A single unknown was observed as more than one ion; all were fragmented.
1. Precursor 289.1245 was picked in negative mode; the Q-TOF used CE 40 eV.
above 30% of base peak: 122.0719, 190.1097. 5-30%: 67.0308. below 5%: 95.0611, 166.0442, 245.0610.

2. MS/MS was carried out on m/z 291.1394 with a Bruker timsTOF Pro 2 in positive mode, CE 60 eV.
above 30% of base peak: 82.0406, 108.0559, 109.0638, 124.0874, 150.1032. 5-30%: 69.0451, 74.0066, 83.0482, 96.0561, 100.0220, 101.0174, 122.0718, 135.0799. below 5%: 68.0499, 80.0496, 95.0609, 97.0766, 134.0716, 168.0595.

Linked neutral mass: 290.1318 from 289.1245 as [M-H]-, 290.1321 from 291.1394 as [M+H]+
{"formula": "C13H18N6S", "fragments": "from the [M+H]+ precursor, 150.1032 C8H12N3+, 124.0874 C6H10N3+, 109.0638 C5H7N3+, 108.0559 C5H6N3+, 82.0406 C3H4N3+", "smiles": "CC(Nc1nc(C2CC2)ns1)c1nnc2n1CCCC2"}
